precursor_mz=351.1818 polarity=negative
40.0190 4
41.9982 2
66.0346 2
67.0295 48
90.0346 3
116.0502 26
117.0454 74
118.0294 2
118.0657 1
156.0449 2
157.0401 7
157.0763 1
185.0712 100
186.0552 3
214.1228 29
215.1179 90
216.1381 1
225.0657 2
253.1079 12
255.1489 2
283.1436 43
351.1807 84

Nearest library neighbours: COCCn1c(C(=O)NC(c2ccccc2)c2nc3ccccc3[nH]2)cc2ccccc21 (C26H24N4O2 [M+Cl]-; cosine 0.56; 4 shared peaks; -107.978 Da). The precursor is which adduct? [M-H]-. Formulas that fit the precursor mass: C16H29FO7 (-1.9 ppm), C20H24N4O2 (-2.4 ppm), C17H33FO2S2 (-4.3 ppm), C13H24N10S (-4.4 ppm); 20 CHNOPSFCl formulas within 5 ppm. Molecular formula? C20H24N4O2. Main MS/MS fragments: 283.1436 C17H19N2O2-, 185.0712 C11H9N2O-, 67.0295 C3H3N2-. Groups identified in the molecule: amide, benzene ring, pyrazole. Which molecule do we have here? 3,3-DIMETHYL-N-(4-{5-METHYL-4-[(1H-PYRAZOL-1-YL)METHYL]-1,3-OXAZOL-2-YL}PHENYL)BUTANAMIDE. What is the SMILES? Cc1oc(-c2ccc(NC(=O)CC(C)(C)C)cc2)nc1Cn1cccn1. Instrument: Orbitrap ID-X, MSn scans merged into one pseudo-MS2. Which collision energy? NCE 20/40/45/60 merged.
